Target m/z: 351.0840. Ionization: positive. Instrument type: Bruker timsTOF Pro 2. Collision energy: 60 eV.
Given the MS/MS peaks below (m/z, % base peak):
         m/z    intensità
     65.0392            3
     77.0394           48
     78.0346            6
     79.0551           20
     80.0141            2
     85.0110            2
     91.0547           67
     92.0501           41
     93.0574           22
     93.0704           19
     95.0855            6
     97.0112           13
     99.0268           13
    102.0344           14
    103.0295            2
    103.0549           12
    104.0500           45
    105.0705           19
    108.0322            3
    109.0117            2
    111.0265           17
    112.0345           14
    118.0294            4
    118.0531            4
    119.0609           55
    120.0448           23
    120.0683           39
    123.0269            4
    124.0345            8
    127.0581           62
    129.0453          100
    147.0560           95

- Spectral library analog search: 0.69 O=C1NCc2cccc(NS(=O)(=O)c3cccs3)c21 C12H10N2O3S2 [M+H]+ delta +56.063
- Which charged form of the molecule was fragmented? [M+H]+
- Neutral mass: 350.0759
- Candidate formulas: C11H13F3N6O2S (-1.6 ppm), C16H18N2O3S2 (+2.4 ppm), C12H15F5O6 (-6.2 ppm); 128 CHNOPSFCl formulas within 10 ppm
- Candidate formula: C16H18N2O3S2
- How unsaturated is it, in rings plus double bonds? 9
- Deduced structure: c1(NS(=O)(=O)c2ccc(C(C)(C)C)s2)cccc2c1C(=O)NC2
